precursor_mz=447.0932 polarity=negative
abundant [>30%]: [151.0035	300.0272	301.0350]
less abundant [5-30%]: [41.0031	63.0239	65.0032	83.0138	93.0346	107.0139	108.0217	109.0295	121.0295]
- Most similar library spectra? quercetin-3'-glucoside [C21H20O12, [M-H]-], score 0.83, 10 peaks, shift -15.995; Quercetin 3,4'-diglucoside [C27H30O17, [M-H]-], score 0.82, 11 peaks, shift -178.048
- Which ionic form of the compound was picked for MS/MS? [M-H]-
- Exact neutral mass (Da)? 448.1006
- Which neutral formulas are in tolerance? C21H20O11 (-0.2 ppm), C18H17F5N4O2S (+2.8 ppm), C11H20F3N8O4PS (-2.9 ppm), C14H17FN6O10 (+3.3 ppm), C22H22Cl2F4O (+4.7 ppm); 167 CHNOPSFCl formulas within 5 ppm
- Chemical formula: C21H20O11
- Pathway/superclass/class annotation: Shikimates and Phenylpropanoids > Flavonoids > Flavonols
- Top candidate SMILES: CC1OC(Oc2cc(O)c3c(=O)c(O)c(-c4ccc(O)c(O)c4)oc3c2)C(O)C(O)C1O
- Best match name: Vincetoxicoside B
- Instrument: Orbitrap ID-X, MSn scans merged into one pseudo-MS2
- CE: NCE 20/40/45/60 merged
